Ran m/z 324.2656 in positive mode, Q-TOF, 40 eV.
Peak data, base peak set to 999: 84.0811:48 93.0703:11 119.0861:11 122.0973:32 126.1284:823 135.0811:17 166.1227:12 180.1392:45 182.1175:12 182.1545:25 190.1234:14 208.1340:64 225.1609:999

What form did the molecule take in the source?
[M+H]+
Determine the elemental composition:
C18H33N3O2
Structure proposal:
CC1CCN(CCN2CCC(C3OCCC3C(N)=O)CC2)CC1
